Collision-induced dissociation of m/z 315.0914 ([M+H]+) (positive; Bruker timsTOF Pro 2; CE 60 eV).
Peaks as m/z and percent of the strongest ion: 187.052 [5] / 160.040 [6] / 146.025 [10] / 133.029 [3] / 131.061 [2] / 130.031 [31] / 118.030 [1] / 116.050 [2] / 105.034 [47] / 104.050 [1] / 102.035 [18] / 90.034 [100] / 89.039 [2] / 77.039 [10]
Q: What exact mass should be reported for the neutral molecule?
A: 314.0837
Q: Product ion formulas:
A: 187.052 C10H7N2O2+; 105.034 C7H5O+; 102.035 C7H4N+; 90.034 C6H4N+; 77.039 C6H5+
Q: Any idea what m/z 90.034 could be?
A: C6H4N+
Q: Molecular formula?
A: C15H14N4O2S
Q: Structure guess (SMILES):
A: s1c(NC(=O)c2ccccc2-c2nnc(C)o2)nc(C)c1C
